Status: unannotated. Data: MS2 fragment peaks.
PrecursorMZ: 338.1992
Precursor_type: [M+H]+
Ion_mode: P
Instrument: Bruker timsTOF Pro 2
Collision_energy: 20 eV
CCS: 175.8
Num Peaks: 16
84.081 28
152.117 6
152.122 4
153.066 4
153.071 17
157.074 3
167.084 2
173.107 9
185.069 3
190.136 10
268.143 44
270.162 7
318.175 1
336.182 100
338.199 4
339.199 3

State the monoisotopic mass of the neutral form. 337.1903. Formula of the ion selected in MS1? C19H24N5O+. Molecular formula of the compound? C19H23N5O. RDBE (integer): 11. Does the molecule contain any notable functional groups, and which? aniline nitrogen; benzene ring; pyrazole. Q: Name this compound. N-[(3-tert-butyl-1-phenyl-1H-pyrazol-4-yl)methyl]-5-cyclopropyl-1,3,4-oxadiazol-2-amine. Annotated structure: CC(C)(C)c1nn(-c2ccccc2)cc1CNc1nnc(C2CC2)o1.
